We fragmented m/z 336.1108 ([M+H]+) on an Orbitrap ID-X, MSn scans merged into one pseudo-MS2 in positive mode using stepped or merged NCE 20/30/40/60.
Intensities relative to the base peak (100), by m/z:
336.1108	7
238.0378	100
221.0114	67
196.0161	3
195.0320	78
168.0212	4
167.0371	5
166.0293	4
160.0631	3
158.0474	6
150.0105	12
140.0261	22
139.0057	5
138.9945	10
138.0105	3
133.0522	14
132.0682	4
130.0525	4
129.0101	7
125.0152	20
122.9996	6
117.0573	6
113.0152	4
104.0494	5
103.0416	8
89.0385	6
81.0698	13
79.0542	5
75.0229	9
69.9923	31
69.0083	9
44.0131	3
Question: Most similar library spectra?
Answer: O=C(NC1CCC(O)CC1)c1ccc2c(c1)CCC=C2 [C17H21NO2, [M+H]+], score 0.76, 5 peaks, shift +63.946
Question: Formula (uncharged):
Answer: C16H18ClN3O3
Question: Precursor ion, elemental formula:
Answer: C16H19ClN3O3+
Question: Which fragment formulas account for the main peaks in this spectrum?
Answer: 238.0378 C10H9ClN3O2+; 221.0114 C10H6ClN2O2+; 195.0320 C9H8ClN2O+; 125.0152 C7H6Cl+; 81.0698 C6H9+
Question: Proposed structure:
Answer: O=C(Nc1cc(-c2cccc(Cl)c2)on1)NC1CCC(O)CC1
